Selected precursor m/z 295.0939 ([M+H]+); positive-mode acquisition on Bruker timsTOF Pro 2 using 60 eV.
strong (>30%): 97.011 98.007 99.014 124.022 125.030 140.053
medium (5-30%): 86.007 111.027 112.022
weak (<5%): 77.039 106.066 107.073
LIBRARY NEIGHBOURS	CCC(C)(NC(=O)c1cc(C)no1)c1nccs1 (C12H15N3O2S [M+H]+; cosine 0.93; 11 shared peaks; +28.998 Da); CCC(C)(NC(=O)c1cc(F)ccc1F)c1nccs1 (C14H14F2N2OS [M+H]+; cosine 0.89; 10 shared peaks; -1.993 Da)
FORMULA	C14H18N2OS2
PRECURSOR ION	C14H19N2OS2+
SMILES	CCC(C)(NC(=O)CCc1ccsc1)c1nccs1
